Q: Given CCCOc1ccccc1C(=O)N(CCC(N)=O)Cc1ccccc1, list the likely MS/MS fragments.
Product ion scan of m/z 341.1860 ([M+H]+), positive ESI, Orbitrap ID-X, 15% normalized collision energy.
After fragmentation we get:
Strong [> 30 %]: m/z 163.0753 [C10H11O2+],324.1592 [C20H22NO3+]
Medium [5–30 %]: m/z 115.0501 [C4H7N2O2+]
Weak [≤ 5 %]: m/z 91.0541 [C7H7+],107.0490 [C7H7O+],119.0491 [C8H7O+],135.0803 [C9H11O+],234.1119 [C13H16NO3+],282.1491 [C18H20NO2+],341.1857 [C20H25N2O3+]
